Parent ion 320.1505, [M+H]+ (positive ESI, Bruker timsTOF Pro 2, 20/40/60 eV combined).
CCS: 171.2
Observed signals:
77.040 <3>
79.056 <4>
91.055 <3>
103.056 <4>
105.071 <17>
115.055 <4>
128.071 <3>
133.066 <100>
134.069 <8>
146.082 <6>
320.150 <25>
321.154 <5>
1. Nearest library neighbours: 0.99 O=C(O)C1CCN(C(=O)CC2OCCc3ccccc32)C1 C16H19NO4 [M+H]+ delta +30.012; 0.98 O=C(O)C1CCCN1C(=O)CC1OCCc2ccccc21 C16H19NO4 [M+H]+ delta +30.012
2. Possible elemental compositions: C14H22FNO6 (+0.3 ppm), C10H21N7O3S (+1.8 ppm), C17H21NO5 (+3.9 ppm), C10H24ClF2N5S (+7.3 ppm); 34 CHNOPSFCl formulas within 10 ppm
3. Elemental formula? C17H21NO5
4. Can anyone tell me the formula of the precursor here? C17H22NO5+
5. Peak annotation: 146.082 C6H12NO3+, 133.066 C9H9O+, 115.055 C9H7+, 105.071 C8H9+, 103.056 C8H7+
6. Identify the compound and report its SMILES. O=C(O)CC1CN(C(=O)CC2OCCc3ccccc32)CCO1
